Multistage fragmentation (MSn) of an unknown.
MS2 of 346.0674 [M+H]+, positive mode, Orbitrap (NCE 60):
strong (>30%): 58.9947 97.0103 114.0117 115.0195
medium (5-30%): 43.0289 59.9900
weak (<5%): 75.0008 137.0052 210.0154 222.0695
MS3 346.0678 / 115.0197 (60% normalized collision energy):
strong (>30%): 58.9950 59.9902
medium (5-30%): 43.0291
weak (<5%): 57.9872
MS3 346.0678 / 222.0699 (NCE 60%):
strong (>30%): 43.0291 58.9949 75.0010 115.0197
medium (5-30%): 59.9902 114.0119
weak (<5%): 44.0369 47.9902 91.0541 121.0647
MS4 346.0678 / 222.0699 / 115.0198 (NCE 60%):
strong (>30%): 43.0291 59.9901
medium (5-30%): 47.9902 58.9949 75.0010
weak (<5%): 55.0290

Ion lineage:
C16H16N3O2S2+, minus C13H11O2S gives C3H5N3S+
C16H16N3O2S2+, minus C6H4OS gives C10H12N3OS+, minus C7H7O gives C3H5N3S+
{"formula": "C16H15N3O2S2", "smiles": "Cc1ccc(OCc2nnc(NC(=O)Cc3cccs3)s2)cc1"}
